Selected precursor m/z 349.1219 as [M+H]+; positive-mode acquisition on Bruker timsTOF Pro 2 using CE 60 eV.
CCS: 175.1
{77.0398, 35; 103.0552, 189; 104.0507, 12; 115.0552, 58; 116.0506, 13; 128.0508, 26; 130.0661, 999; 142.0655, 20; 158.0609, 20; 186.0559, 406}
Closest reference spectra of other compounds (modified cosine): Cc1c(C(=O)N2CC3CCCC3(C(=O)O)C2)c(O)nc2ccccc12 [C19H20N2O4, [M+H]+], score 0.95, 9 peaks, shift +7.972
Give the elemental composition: C17H20N2O4S
Can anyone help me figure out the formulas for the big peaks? 186.0559 C11H8NO2+; 130.0661 C9H8N+; 77.0398 C6H5+
What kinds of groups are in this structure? amide; sulfone; benzene ring; pyridine
Best-matching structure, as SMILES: Cc1c(C(=O)N2CCC(C)S(=O)(=O)CC2)c(O)nc2ccccc12
